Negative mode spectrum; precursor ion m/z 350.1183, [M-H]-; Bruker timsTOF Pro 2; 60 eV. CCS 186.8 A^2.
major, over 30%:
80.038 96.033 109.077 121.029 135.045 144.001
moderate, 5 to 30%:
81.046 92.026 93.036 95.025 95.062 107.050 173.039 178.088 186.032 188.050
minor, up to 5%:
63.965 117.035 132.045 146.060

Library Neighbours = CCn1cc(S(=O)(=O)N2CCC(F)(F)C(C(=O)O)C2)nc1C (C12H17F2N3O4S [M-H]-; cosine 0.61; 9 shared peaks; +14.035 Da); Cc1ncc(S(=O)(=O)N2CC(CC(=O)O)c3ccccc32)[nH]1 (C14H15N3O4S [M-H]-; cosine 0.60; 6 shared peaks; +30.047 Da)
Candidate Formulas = C16H18F5NO2 (-0.6 ppm), C16H21N3O4S (+0.9 ppm), C9H15F6N7O (+3.8 ppm), C9H24ClFN5O4P (+4.9 ppm), C12H23ClN5O3P (+8.2 ppm); 73 CHNOPSFCl formulas within 10 ppm
Formula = C16H21N3O4S
Smiles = CCn1cc(S(=O)(=O)N2CCOC(c3cccc(O)c3)C2)nc1C
